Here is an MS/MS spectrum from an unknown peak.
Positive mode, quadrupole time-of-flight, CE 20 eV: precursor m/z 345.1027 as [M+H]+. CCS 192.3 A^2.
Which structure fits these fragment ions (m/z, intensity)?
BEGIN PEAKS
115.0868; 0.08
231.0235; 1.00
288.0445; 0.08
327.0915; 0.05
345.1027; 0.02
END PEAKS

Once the [M+H]+ adduct is accounted for, M = 345.1027 - 1.0073 = 344.0954 Da.
Mass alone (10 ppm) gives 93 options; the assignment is C16H16N4O3S, error +3.2 ppm, RDBE 11.
Observed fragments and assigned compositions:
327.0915 C16H15N4O2S+, loss of water (H2O)
288.0445 C13H10N3O3S+, loss of C3H7N
231.0235 C11H7N2O2S+, loss of C5H10N2O
115.0868 C5H11N2O+, loss of C11H6N2O2S
These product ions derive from O=C(CNC(=O)c1sccc1NC(=O)c1ccncc1)NC1CC1, molecular formula C16H16N4O3S.
